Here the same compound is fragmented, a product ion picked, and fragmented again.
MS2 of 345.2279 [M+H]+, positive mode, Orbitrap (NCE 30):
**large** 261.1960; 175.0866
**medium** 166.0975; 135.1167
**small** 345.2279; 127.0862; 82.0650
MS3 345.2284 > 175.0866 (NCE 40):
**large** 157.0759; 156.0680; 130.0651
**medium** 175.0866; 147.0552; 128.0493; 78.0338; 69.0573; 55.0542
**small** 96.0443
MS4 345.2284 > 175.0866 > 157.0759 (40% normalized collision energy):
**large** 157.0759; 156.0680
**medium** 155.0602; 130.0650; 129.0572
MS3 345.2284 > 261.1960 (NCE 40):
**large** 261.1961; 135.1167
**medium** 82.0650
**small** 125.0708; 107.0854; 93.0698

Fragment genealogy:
C19H29N4O2+ -(C3H4N2O)-> C16H25N2O+
formula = C19H28N4O2
smiles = Cc1nc(C2CCCN2CC(=O)NC2C3CC4CC(C3)CC2C4)no1
